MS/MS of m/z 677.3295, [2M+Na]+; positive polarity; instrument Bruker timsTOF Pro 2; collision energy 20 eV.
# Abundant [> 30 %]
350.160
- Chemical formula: C17H21N5O2
- Fragment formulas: 350.160 C17H21N5NaO2+
- What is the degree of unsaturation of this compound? 10
